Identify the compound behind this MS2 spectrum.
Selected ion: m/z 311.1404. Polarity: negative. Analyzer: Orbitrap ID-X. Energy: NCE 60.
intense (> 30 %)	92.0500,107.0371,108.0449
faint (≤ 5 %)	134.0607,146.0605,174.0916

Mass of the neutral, [M-H]- basis: 311.1404 + 1.0073 = 312.1477 Da
A 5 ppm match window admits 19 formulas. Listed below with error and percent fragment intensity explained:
C18H20N2O3 +0.9 ppm, 100%
C11H20N8OS -1.3 ppm, 100%
C15H21FN2O4 -2.8 ppm, 100%
C13H21ClN6O +3.7 ppm, 100%
C12H21N6O2P +4.2 ppm, 100%
Coverage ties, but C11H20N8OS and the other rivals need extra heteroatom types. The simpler C18H20N2O3 is right (+0.9 ppm; RDBE 10).
Annotated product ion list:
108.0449 C6H6NO-, loss of C12H13NO2
107.0371 C6H5NO-, loss of C12H14NO2
92.0500 C6H6N-, loss of C12H13NO3
Substructure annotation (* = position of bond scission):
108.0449 *Nc1ccccc1O*
107.0371 *Nc1ccccc1O*
92.0500 *Nc1ccccc1
Structure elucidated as c1ccc(NC(=O)Nc2ccccc2)c(OCC2CCCO2)c1; its formula is C18H20N2O3.
